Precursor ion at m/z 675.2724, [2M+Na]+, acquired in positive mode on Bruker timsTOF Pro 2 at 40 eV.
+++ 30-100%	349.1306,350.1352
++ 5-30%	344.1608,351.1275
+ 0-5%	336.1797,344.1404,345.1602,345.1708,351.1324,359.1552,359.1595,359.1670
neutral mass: 326.1413
formula: C14H22N4O3S
fragments: 349.1306 C14H22N4NaO3S+
